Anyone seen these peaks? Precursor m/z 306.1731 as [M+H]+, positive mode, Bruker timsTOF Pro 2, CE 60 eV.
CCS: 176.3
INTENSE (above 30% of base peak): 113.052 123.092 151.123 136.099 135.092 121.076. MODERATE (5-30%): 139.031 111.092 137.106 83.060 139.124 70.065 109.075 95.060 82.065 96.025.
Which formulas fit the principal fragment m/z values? 151.123 C9H15N2+, 123.092 C7H11N2+, 113.052 C5H6FN2+. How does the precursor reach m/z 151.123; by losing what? C6H6FN3O. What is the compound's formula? C15H20FN5O. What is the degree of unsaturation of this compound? 8. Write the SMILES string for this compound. CCc1nn(C)c(CC)c1CNC(=O)Nc1ccncc1F. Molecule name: 3-[(3,5-diethyl-1-methyl-1H-pyrazol-4-yl)methyl]-1-(3-fluoropyridin-4-yl)urea.
